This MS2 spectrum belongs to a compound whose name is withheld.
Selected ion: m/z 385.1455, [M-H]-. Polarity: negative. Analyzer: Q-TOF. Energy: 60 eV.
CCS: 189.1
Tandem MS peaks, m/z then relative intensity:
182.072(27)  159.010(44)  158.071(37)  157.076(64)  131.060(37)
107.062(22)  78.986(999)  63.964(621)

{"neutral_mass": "386.1525", "precursor_ion": "C18H21N6O2S-", "formula": "C18H22N6O2S", "smiles": "Cc1ccc2ncnc(N3CCCC(c4n[nH]cc4NS(C)(=O)=O)C3)c2c1"}
